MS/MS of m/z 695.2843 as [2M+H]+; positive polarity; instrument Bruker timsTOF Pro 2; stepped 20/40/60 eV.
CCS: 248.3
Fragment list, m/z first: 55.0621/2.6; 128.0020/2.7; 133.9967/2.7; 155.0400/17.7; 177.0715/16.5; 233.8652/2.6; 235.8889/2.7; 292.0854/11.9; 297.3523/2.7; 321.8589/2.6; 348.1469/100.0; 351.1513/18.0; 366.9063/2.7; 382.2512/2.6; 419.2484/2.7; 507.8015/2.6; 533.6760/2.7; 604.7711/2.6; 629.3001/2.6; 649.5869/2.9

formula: C18H22ClN3O2
smiles: CN(C(=O)c1cc(Cl)cn1C)c1ccc(C(=O)NC(C)(C)C)cc1
